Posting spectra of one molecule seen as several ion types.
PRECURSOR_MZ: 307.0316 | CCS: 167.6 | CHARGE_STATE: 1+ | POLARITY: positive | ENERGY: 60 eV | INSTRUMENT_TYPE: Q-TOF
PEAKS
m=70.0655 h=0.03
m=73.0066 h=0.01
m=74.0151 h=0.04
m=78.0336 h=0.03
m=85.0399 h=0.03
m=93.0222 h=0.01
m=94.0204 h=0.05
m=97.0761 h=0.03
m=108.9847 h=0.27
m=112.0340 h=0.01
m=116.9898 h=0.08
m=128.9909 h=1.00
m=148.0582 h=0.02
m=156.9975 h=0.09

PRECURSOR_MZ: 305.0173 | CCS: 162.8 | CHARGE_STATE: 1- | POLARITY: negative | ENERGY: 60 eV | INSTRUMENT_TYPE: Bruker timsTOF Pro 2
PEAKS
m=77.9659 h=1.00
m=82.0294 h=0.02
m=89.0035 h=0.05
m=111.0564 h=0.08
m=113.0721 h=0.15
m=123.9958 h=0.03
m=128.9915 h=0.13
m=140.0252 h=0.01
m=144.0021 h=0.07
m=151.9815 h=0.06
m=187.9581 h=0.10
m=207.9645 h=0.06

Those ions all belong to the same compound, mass 306.0243 from 307.0316 as [M+H]+, 306.0246 from 305.0173 as [M-H]-.
Question: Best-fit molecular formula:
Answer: C11H12ClFN2O3S
Question: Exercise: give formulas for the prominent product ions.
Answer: from the [M+H]+ precursor, 128.9909 C6H3ClF+, 94.0204 CH6N2OS+, 85.0399 C3H5N2O+, 74.0151 C6H2+
Question: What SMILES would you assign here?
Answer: c1cc(F)c(S(=O)(=O)NC2CCC(=O)NC2)cc1Cl
Question: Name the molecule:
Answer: 5-chloro-2-fluoro-N-(6-oxopiperidin-3-yl)benzene-1-sulfonamide
